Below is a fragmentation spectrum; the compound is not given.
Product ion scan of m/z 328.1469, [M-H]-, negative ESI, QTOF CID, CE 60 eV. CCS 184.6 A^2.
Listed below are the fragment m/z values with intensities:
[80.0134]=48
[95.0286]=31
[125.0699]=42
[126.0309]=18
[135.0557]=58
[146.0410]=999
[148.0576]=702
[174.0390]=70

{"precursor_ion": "C18H19FN3O2-", "formula": "C18H20FN3O2", "smiles": "O=C(Cc1c[nH]c2cc(F)ccc12)NC1CCC(=O)NC12CCC2", "name": "2-(6-fluoro-1H-indol-3-yl)-N-{6-oxo-5-azaspiro[3.5]nonan-9-yl}acetamide"}
